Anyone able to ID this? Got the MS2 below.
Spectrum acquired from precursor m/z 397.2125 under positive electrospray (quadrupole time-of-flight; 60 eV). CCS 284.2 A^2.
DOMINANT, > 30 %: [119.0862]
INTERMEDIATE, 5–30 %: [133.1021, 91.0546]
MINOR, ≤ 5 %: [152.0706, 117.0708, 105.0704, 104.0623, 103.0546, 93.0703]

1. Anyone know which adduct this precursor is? [M+H]+
2. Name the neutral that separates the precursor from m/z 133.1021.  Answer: C13H16N2O4
3. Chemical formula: C23H28N2O4
4. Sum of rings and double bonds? 11
5. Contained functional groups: amide, benzene ring
6. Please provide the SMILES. CCN(CC(=O)Nc1ccc2c(c1)OCCO2)C(=O)CCc1ccc(C)cc1C
